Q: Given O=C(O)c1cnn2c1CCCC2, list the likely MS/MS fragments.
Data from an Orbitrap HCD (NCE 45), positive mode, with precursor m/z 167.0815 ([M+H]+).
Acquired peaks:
69.044,47.0 / 81.044,100.0 / 94.065,35.0 / 121.076,64.3 / 123.091,28.1 / 125.034,84.4 / 149.071,35.3 / 167.082,39.1
